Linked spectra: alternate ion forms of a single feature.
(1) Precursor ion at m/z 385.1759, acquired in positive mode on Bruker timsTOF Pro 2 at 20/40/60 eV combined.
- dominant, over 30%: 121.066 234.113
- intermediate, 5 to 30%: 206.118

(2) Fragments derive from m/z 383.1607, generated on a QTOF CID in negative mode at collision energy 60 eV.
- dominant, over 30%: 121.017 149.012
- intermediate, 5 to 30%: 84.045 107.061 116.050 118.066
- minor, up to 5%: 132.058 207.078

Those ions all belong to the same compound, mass 384.1686 from 385.1759 as [M+H]+, 384.1680 from 383.1607 as [M-H]-.
Q: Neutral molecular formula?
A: C21H24N2O5
Q: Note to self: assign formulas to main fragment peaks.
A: from the [M+H]+ precursor, 234.113 C13H16NO3+; 206.118 C12H16NO2+; 121.066 C8H9O+
Q: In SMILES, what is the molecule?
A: c1cc2c(cc1NC(=O)CN(CC)C(=O)Cc1ccc(OC)cc1)OCCO2
Q: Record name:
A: N-(2,3-dihydro-1,4-benzodioxin-6-yl)-2-[N-ethyl-2-(4-methoxyphenyl)acetamido]acetamide
